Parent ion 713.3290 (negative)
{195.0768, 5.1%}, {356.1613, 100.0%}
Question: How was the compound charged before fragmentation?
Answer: [2M-H]-
Question: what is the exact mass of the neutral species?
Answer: 357.1689
Question: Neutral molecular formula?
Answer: C19H23N3O4
Question: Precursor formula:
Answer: C38H45N6O8-
Question: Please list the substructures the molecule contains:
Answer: amide; phenol; benzene ring; morpholine; pyrazole
Question: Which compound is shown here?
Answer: 3-{4-[1-methyl-3-(oxolan-3-yl)-1H-pyrazole-4-carbonyl]morpholin-2-yl}phenol
Question: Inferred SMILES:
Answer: Cn1cc(C(=O)N2CCOC(c3cccc(O)c3)C2)c(C2CCOC2)n1
Question: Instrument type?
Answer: Bruker timsTOF Pro 2
Question: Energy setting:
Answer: 40 eV
Question: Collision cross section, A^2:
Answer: 265.3
